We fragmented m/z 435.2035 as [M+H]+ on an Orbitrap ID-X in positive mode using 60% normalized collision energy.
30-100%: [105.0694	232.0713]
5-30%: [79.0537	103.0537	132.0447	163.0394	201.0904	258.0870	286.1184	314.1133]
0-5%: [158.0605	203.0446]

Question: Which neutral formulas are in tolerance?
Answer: C21H33ClF2N2OS (-1.8 ppm), C24H26N4O4 (+1.9 ppm), C15H33Cl2FN6O3 (-3.0 ppm), C20H32ClFN2O5 (-5.0 ppm); 76 CHNOPSFCl formulas within 5 ppm
Question: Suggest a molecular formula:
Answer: C24H26N4O4
Question: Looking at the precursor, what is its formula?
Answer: C24H27N4O4+
Question: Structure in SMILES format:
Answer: C1CN(c2nc3cc(C(=O)OC)ccc3c(=O)n2CCc2ccccc2)CCC1C(N)=O
Question: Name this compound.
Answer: METHYL 2-(4-CARBAMOYLPIPERIDIN-1-YL)-4-OXO-3-(2-PHENYLETHYL)-3,4-DIHYDROQUINAZOLINE-7-CARBOXYLATE
